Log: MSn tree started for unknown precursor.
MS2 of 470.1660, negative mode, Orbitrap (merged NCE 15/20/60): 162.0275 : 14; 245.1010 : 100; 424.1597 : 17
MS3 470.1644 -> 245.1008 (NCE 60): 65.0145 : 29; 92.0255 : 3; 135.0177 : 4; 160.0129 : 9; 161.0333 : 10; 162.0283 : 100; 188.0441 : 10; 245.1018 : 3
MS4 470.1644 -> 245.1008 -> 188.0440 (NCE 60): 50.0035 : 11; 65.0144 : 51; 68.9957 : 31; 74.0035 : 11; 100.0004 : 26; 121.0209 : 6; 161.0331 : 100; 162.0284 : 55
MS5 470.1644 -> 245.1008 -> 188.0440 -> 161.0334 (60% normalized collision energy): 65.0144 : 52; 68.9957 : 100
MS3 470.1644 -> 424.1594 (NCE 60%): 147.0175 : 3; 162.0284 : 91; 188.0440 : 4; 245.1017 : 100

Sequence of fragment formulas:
C20H23F3N5O5- -(CH2O2)-> C19H21F3N5O3-
What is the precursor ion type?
[M+HCOO]-
Composition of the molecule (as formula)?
C19H22F3N5O3
Best-matching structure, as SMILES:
COc1ccc(NC(=O)N2CCC(Nc3cc(C(F)(F)F)ncn3)CC2)cc1OC
